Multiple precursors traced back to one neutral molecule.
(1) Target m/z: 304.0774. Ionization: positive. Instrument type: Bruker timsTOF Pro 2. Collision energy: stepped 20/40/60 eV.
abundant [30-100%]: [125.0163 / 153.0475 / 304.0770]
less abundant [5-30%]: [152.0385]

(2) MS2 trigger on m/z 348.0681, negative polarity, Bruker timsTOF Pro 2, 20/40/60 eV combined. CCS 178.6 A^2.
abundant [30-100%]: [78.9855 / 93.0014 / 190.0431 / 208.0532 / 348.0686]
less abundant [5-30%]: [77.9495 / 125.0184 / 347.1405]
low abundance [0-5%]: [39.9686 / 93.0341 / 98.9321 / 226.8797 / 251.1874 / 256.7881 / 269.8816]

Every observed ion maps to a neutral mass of 303.0701 from 304.0774 as [M+H]+, 303.0699 from 348.0681 as [M+HCOO]-.
Formula: C13H18ClNO3S
Fragments: from the [M+HCOO]- precursor, 208.0532 C11H11ClNO-; 190.0431 C11H9ClN-; 93.0014 C2H5O2S-; 78.9855 CH3O2S-
Smiles: O=S1(=O)CC(O)C(NC(C)Cc2ccc(Cl)cc2)C1
